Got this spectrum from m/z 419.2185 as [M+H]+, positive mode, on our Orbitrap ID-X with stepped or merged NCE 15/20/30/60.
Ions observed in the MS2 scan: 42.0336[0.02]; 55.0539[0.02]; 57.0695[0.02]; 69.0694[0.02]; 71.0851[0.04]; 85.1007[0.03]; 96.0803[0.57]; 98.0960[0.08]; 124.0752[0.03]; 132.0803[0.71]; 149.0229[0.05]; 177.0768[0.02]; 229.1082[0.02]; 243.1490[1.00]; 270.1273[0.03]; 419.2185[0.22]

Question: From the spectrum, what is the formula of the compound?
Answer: C23H26N6O2
Question: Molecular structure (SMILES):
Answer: Cn1cc(-c2cnc(OC3CCN(CC(=O)N4CCc5ccccc54)CC3)nc2)cn1
